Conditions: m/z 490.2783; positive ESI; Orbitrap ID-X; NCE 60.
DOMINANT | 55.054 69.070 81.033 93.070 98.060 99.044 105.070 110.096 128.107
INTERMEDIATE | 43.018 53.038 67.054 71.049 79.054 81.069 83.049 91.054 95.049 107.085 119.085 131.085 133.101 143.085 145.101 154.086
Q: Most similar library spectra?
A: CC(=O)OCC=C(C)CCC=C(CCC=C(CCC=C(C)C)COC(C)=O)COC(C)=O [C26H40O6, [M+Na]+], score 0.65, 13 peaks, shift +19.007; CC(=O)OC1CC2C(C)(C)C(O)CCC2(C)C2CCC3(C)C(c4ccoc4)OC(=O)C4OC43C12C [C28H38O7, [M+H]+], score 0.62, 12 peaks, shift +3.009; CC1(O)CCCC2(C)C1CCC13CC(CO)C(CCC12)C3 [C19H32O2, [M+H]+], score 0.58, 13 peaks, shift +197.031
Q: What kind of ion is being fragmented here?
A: [M+H-H2O]+
Q: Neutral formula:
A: C27H41NO8
Q: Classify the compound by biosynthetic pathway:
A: Fatty acids; Fatty amides; N-acyl amines
Q: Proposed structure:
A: CC(=O)OC(C)C=CC(=O)NC1CC(C)C(CC=C(C)C=CC2OC(C)(O)CC3(CO3)C2O)OC1C
Q: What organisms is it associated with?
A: Burkholderia thailandensis
